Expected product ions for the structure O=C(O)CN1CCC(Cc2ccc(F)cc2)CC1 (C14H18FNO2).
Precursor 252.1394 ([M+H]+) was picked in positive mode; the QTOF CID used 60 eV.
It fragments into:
m/z 83.0293, h 19
m/z 89.0387, h 3, annotation C7H5+
m/z 96.0811, h 5, annotation C6H10N+
m/z 109.0452, h 100, annotation C7H6F+
m/z 115.0544, h 8, annotation C9H7+
m/z 133.0450, h 6, annotation C9H6F+
m/z 135.0603, h 4, annotation C9H8F+
m/z 147.0610, h 3, annotation C10H8F+
Collision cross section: 162.1
